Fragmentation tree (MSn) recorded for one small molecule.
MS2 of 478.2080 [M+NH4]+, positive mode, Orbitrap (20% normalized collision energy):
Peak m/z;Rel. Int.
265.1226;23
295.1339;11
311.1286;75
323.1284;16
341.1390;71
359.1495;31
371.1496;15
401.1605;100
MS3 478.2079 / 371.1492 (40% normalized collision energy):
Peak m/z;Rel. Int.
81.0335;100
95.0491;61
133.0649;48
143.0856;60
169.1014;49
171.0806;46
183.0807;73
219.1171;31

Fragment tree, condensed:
C24H32NO9+, minus C3H9NO3 gives C21H23O6+
Formula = C24H28O9
Class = Lipids and lipid-like molecules > Prenol lipids > Terpene lactones
Np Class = Terpenoids > Diterpenoids
Smiles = CC(=O)OCC12C(=O)CC(C)C3(CC(c4ccoc4)OC3=O)C1CCC(OC(C)=O)C21CO1
Name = Teucryeminone
